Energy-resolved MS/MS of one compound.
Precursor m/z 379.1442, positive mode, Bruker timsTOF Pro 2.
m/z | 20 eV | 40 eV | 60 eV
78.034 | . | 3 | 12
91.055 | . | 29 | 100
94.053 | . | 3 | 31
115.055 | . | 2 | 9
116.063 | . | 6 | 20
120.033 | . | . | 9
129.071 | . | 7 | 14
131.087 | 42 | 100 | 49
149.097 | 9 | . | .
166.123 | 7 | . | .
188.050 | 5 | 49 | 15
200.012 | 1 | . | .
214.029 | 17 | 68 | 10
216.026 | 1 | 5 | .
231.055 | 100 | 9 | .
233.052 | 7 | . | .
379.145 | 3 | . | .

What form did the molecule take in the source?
[M+H]+
Anyone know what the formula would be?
C17H22N4O4S
Please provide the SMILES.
CNS(=O)(=O)c1ccc(NC(=O)NC(CCCO)c2ccccc2)nc1
